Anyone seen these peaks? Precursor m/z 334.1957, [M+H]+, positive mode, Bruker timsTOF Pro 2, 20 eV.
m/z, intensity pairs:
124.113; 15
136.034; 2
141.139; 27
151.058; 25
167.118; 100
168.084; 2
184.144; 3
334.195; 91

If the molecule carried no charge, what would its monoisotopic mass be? 333.1875
Determine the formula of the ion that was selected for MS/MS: C18H28N3OS+
Main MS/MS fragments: 167.118 C9H15N2O+; 151.058 C9H11S+; 141.139 C8H17N2+
State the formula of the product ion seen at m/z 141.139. C8H17N2+
Which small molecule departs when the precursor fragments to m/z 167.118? C9H13NS
What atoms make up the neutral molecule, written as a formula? C18H27N3OS
Sum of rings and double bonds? 7
Groups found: tertiary amine, urea, thioether, benzene ring, piperidine
Elucidated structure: C=CCN1CCC(NC(=O)NC(C)c2ccccc2SC)CC1
What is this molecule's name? 3-[(1R)-1-[2-(methylsulfanyl)phenyl]ethyl]-1-[1-(prop-2-en-1-yl)piperidin-4-yl]urea
